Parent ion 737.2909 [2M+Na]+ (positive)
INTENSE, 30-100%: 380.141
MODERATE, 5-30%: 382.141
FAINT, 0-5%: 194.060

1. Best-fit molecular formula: C19H23N3O2S
2. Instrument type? Bruker timsTOF Pro 2
3. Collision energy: 40 eV
4. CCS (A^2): 259.6
